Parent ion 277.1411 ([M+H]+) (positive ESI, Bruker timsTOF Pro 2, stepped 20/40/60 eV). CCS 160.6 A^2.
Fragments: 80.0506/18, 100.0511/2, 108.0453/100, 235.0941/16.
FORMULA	C12H16N6O2
SMILES	CC(C)Oc1ccc(CNC(=O)Cn2cnnn2)cn1
